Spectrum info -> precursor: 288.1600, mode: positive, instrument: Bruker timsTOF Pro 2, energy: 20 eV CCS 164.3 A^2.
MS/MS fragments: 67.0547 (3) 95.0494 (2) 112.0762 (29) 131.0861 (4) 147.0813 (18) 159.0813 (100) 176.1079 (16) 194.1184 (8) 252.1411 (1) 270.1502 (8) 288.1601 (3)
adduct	[M+H]+
fragments	159.0813 C11H11O+, 147.0813 C10H11O+, 112.0762 C6H10NO+
formula	C17H21NO3
rdbe	8
groups	carboxylic acid; amide; benzene ring
smiles	Cc1cccc(CC(CNC(=O)C2CC=CC2)C(=O)O)c1
